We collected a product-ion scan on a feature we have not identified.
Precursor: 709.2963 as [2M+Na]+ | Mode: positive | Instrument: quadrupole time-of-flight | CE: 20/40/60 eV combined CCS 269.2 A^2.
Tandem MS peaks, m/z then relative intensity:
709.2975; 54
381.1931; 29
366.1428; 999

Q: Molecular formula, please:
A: C18H21N3O4
Q: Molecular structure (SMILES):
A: Cc1nc(-c2cccc(C(=O)N3CCCCC3CCC(=O)O)c2)no1
